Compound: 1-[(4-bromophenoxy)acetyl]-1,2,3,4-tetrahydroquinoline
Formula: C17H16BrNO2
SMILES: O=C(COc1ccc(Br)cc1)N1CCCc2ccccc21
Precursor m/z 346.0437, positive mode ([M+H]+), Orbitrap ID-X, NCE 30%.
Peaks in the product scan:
174.0913: 100.0 = C11H12NO+, 146.0963: 69.5 = C10H12N+, 175.0990: 45.4 = C11H13NO+, 133.0884: 40.8 = C9H11N+, 118.0649: 36.3 = C8H8N+
146.0599: 30.5 = C9H8NO+, 346.0434: 18.9 = C17H17BrNO2+, 184.9596: 15.5 = C7H6BrO+, 132.0806: 13.9 = C9H10N+, 134.0963: 12.5 = C9H12N+
98.0962: 4.6, 147.1039: 3.7 = C10H13N+, 106.0651: 3.1 = C7H8N+
